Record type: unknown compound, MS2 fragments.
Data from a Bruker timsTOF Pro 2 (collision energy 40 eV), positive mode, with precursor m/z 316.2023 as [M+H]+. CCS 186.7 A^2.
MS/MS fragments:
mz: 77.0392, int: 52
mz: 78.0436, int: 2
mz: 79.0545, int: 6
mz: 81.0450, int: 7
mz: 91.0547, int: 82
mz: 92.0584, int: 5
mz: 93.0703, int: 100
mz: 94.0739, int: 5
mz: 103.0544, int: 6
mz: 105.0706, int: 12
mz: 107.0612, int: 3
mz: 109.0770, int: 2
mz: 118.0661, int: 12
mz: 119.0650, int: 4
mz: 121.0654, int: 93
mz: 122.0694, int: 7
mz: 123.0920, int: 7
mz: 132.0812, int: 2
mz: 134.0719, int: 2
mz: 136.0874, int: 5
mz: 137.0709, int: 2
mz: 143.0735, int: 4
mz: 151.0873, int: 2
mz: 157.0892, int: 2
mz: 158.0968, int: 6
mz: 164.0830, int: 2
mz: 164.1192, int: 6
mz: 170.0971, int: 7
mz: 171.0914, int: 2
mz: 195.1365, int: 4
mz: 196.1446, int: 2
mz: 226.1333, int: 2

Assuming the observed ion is [M+H]+, M is 316.2023 - 1.0073 = 315.1950 Da.
There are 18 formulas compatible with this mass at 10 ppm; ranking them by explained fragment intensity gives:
C18H25N3O2 +1.1 ppm, 96%
C11H22FN9O +6.0 ppm, 93%
C15H26FN3O3 -2.5 ppm, 88%
Most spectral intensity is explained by C18H25N3O2; it sits at +1.1 ppm with RDBE 8.
Breaking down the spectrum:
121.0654 C8H9O+, loss of C10H17N3O
105.0706 C8H9+, loss of C10H17N3O2
93.0703 C7H9+, loss of C11H17N3O2
91.0547 C7H7+, loss of C11H19N3O2; benzyl/tropylium
77.0392 C6H5+, loss of C12H21N3O2; phenyl
Substructure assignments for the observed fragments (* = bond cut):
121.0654 *Cc1ccc(CO)cc1
105.0706 *Cc1ccc(C*)cc1
77.0392 *c1ccc(*)cc1
Everything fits [4-({[(2R,3S)-2-[1-(propan-2-yl)-1H-pyrazol-4-yl]oxolan-3-yl]amino}methyl)phenyl]methanol, C18H25N3O2, SMILES n1(C(C)C)cc(C2OCCC2NCc2ccc(CO)cc2)cn1.
